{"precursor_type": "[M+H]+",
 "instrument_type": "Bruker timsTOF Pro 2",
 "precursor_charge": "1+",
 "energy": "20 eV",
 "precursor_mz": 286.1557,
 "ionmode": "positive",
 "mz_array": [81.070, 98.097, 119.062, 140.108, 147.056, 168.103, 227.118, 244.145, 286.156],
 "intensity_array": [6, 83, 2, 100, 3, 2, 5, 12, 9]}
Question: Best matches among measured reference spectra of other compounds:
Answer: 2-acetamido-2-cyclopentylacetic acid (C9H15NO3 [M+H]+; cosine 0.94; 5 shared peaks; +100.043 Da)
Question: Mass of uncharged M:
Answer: 285.1477
Question: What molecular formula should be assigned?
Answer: C16H19N3O2
Question: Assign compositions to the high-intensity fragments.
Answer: 244.145 C14H18N3O+; 227.118 C14H15N2O+; 147.056 C8H7N2O+; 140.108 C8H14NO+; 98.097 C6H12N+; 81.070 C6H9+
Question: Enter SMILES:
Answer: CC(=O)NC(c1nc(-c2ccccc2)no1)C1CCCC1
